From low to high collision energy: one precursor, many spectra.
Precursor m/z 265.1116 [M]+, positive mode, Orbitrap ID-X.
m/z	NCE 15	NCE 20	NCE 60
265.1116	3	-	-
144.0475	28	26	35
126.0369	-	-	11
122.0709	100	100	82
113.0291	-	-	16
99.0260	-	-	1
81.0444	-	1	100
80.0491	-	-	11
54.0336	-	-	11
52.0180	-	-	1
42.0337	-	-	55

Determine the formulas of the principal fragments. 144.0475 C6H10NOS+, 126.0369 C6H8NS+, 122.0709 C6H8N3+, 113.0291 C5H7NS+. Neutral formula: C12H17N4OS+. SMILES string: Cc1ncc(C[n+]2csc(CCO)c2C)c(N)n1. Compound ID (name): thiamine. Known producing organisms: Escherichia coli, Homo sapiens, among others.
